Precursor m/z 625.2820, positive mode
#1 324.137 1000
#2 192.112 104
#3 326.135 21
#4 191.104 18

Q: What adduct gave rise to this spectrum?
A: [2M+Na]+
Q: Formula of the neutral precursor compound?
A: C13H23N3O3S
Q: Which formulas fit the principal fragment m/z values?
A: 192.112 C8H15N3NaO+
Q: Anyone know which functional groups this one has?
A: sulfonamide, urea, piperidine
Q: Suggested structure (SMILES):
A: CC1CC(S(=O)(=O)N2CCCC(N3CCNC3=O)C2)C1
Q: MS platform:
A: Bruker timsTOF Pro 2
Q: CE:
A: 60 eV
Q: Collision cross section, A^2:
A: 237.2
